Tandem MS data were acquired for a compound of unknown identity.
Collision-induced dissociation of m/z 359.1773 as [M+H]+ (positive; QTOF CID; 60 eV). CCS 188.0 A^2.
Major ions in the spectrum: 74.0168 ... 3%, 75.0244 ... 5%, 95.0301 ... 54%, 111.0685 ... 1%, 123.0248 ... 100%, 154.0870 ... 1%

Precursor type [M+H]+; M(neutral) = 359.1773 - 1.0073 = 358.1700 Da.
Within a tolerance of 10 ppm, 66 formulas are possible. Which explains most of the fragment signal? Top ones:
C17H24F2N2O4 -1.1 ppm, 100%
C20H23FN2O3 +2.1 ppm, 100%
C10H21F3N8O3 +3.2 ppm, 100%
C14H25F3N2O5 -4.3 ppm, 100%
C15H23F5N2O2 +5.7 ppm, 100%
Same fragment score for C20H23FN2O3 and C17H24F2N2O4; reported formula C20H23FN2O3 (error +2.1 ppm, RDBE 10).
Fragment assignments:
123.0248 C7H4FO+, loss of C13H20N2O2
95.0301 C6H4F+, loss of C14H20N2O3
In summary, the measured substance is COc1cc(NC2CCCN(C(=O)c3ccc(F)cc3)C2)cc(OC)c1, of composition C20H23FN2O3.
